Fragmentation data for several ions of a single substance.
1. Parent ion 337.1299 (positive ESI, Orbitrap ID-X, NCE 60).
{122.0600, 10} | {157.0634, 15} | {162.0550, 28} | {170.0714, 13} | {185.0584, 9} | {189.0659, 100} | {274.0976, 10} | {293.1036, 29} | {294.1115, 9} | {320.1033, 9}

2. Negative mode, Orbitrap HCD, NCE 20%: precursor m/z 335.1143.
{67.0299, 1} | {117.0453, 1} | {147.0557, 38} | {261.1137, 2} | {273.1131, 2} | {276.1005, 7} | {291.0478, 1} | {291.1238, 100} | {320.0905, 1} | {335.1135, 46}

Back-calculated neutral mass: 336.1226 from 337.1299 as [M+H]+; 336.1216 from 335.1143 as [M-H]-.
{"formula": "C18H16N4O3", "fragments": "from the [M+H]+ precursor, 293.1036 C16H13N4O2+; 274.0976 C17H12N3O+; 170.0714 C10H8N3+; 157.0634 C9H7N3+; 122.0600 C7H8NO+", "smiles": "COc1ccc(Nc2nccc(Nc3cccc(C(=O)O)c3)n2)cc1"}
